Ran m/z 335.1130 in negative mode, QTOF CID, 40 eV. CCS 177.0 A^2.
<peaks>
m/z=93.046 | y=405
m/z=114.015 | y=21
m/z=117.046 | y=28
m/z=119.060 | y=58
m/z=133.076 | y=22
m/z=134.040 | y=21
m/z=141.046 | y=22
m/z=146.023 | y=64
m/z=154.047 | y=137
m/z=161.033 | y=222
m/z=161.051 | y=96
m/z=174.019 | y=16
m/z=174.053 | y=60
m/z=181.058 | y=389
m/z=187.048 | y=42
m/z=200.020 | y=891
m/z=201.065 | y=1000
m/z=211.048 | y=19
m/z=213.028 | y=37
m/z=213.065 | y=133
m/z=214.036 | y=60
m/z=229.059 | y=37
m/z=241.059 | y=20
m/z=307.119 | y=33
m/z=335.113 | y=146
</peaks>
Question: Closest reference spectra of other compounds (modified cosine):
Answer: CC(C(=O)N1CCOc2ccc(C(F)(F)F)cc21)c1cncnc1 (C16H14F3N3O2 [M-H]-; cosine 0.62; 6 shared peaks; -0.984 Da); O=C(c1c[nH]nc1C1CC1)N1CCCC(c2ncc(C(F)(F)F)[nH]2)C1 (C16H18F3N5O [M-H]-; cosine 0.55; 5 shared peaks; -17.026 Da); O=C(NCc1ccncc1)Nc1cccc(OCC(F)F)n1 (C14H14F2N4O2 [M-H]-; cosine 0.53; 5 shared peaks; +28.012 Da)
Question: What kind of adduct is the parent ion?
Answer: [M-H]-
Question: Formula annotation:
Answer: C16H15F3N4O
Question: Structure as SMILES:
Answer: O=C1C(Nc2ccc(C(F)(F)F)cn2)CCCN1c1cccnc1
Question: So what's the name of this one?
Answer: 1-(pyridin-3-yl)-3-{[5-(trifluoromethyl)pyridin-2-yl]amino}piperidin-2-one
